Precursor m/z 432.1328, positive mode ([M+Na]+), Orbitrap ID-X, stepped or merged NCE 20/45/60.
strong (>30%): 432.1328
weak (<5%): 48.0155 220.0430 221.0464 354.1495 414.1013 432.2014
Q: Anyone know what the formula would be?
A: C20H22F3N3OS
Q: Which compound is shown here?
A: 1-(3-methylpiperidin-1-yl)-2-{[4-phenyl-6-(trifluoromethyl)pyrimidin-2-yl]sulfanyl}propan-1-one
Q: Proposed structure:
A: CC1CCCN(C(=O)C(C)Sc2nc(-c3ccccc3)cc(C(F)(F)F)n2)C1
